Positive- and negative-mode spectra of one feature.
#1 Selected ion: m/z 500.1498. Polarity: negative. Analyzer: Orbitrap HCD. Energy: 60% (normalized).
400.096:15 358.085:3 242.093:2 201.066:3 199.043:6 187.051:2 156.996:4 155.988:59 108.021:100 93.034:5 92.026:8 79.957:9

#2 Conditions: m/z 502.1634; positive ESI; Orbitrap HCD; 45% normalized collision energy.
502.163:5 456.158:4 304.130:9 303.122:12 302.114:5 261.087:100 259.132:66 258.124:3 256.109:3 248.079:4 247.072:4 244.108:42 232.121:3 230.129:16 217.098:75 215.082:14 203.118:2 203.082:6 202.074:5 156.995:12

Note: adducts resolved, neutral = 501.1571 from 500.1498 as [M-H]-, 501.1561 from 502.1634 as [M+H]+.
Question: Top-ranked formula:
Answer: C24H27N3O7S
Question: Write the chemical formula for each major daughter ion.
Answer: from the [M-H]- precursor, 400.096 C19H18N3O5S-; 199.043 C9H11O3S-; 156.996 C6H5O3S-; 93.034 C6H5O-; 79.957 O3S-
Question: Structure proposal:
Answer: CC(C)Oc1ccc(S(=O)(=O)N2CCN(c3ccc(-c4ncco4)c(OCC(=O)O)c3)CC2)cc1
Question: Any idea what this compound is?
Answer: Asapiprant
